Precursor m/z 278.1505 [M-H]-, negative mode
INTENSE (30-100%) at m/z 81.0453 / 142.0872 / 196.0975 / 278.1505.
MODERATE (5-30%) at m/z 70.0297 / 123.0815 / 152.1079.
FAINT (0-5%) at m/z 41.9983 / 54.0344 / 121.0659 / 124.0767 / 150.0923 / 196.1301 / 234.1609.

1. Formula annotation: C14H21N3O3
2. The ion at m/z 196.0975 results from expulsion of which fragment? C4H6N2
3. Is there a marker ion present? 41.9983 = cyanate
4. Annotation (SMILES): Cc1cnn(CCC(=O)N2CCC(CC(=O)O)CC2)c1
5. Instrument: Orbitrap ID-X, MSn scans merged into one pseudo-MS2
6. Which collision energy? NCE 20/30/40/60 merged
